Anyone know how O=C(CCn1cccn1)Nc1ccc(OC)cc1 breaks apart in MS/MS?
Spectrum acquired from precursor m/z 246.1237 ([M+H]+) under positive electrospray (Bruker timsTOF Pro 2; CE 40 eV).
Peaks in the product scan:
peakList <- data.frame(mz = c(69.045, 77.038, 92.050, 93.058, 122.060, 124.077, 135.068, 136.076, 150.091, 160.076, 163.062, 178.086),
  relInt = c(309, 131, 101, 192, 474, 999, 96, 737, 130, 603, 127, 536),
  ann = c("C3H5N2+", "C6H5+", "C6H6N+", "C6H7N+", "C7H8NO+", "C7H10NO+", "C8H9NO+", "C8H10NO+", "C9H12NO+", "C10H10NO+", "C9H9NO2+", "C10H12NO2+"))
